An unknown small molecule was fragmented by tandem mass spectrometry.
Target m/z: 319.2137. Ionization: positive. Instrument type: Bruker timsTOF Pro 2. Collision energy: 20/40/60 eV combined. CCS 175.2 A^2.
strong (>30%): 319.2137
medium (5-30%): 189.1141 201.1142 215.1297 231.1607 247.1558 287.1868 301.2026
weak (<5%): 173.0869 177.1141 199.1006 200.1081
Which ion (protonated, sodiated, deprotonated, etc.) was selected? [M+H]+. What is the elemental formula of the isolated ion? C17H27N4O2+. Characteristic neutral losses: H2O (water) to 301.2026; CH4O (methanol) to 287.1868; C4H8O2 (C4H8O2) to 231.1607. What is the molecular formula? C17H26N4O2. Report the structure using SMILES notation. n1nc(CC)c(CC)c(C#N)c1N1CC(COC)OC(C)(C)C1.
